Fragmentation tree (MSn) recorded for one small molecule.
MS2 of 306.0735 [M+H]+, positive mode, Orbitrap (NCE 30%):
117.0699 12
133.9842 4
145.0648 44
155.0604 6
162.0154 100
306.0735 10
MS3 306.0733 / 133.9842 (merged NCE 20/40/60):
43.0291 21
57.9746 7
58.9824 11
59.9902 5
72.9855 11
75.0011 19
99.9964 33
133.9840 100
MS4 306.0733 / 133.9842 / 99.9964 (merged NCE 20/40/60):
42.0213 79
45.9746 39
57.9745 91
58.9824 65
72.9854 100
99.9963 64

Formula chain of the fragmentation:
C14H16N3OS2+, minus C12H12O gives C2H4N3S2+, minus H2S gives C2H2N3S+
1. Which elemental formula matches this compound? C14H15N3OS2
2. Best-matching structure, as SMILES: CCSc1nnc(NC(=O)C2CC2c2ccccc2)s1
